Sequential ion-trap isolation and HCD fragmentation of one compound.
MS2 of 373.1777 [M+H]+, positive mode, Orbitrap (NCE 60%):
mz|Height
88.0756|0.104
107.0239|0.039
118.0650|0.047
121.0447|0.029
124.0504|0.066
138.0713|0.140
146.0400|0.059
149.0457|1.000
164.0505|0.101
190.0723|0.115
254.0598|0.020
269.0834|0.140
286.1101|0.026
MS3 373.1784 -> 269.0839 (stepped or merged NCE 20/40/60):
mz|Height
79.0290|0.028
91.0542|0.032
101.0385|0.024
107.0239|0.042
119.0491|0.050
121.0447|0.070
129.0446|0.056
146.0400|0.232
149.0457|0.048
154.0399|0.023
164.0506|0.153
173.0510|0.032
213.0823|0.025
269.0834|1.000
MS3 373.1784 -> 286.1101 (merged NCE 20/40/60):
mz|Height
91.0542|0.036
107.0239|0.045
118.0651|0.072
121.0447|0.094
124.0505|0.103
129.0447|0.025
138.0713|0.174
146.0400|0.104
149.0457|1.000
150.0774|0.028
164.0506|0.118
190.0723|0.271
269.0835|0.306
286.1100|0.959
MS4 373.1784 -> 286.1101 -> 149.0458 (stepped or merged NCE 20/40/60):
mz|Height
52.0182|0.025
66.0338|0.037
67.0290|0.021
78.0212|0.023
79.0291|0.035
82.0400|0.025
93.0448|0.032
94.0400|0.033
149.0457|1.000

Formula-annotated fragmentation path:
C18H22FN6O2+ -(C4H12N2O)-> C14H10FN4O+
C18H22FN6O2+ -(C4H9NO)-> C14H13FN5O+ -(C8H8FN)-> C6H5N4O+
{"formula": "C18H21FN6O2", "smiles": "Cn1ncc2c(=O)[nH]c(NCC(c3ccc(F)cc3)N3CCOCC3)nc21"}
